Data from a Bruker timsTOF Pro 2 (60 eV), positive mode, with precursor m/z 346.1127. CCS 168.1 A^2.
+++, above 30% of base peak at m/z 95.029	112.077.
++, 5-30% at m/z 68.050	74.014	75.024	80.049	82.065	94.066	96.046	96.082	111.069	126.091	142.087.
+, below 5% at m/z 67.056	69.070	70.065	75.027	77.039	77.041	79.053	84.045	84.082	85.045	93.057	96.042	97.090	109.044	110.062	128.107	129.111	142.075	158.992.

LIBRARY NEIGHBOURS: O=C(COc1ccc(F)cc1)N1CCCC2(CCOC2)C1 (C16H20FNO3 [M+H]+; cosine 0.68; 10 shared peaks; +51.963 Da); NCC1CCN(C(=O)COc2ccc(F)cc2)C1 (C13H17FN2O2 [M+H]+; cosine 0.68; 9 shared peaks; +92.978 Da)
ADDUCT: [M+H]+
FORMULA: C15H20FNO5S
DIAGNOSTIC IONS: 84.082 = tetrahydropyridinium (piperidine type), 77.039 = phenyl
GROUPS: ester, methoxy, sulfonamide, benzene ring, piperidine, aryl fluoride
SMILES: COCC1(C(=O)OC)CCCCN1S(=O)(=O)c1cccc(F)c1
NAME: methyl 1-(3-fluorobenzenesulfonyl)-2-(methoxymethyl)piperidine-2-carboxylate
